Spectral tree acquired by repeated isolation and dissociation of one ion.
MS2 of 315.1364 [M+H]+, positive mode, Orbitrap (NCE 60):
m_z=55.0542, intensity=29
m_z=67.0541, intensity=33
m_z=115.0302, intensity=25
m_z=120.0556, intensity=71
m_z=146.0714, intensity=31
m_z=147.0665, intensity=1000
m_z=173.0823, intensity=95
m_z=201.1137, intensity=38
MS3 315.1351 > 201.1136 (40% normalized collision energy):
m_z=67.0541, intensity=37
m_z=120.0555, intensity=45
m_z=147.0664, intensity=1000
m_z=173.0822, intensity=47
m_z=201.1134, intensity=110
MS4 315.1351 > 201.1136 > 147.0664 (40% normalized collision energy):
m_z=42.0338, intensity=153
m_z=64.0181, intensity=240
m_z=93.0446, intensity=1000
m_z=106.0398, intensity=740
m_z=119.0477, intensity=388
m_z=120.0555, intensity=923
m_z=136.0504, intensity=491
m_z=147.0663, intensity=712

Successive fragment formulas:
C15H16FN6O+ -(C4H3FN2O)-> C11H13N4+ -(C4H6)-> C7H7N4+
FORMULA	C15H15FN6O
SMILES	Fc1cnc(OC2CCN(c3nccn4nccc34)CC2)nc1
